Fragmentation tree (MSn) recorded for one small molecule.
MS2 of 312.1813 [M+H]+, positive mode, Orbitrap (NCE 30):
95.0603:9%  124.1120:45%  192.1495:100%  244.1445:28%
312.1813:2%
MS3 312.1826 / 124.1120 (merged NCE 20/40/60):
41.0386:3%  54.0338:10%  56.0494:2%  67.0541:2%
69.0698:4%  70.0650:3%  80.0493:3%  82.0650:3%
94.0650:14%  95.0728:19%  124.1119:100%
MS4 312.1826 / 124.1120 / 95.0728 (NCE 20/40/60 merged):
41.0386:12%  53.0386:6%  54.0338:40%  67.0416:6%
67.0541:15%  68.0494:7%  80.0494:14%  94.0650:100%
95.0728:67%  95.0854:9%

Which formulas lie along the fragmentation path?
C17H22N5O+, minus C9H8N4O gives C8H14N+, minus C2H5 gives C6H9N+
{"formula": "C17H21N5O", "smiles": "N#Cc1ccnc(OCC2CCN(CCn3cccn3)CC2)c1"}
